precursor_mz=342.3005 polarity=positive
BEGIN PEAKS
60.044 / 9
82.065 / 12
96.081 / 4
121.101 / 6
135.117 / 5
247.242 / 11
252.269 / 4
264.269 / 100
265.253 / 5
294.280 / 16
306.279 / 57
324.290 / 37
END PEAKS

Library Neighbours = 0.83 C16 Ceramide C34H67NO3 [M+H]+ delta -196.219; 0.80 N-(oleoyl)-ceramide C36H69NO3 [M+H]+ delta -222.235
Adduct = [M+H]+
Formula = C20H39NO3
Name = N-acetylsphingosine
Smiles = CCCCCCCCCCCCCC=CC(O)C(CO)NC(C)=O
Instrument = Orbitrap ID-X
Collision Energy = stepped or merged NCE 15/20/60
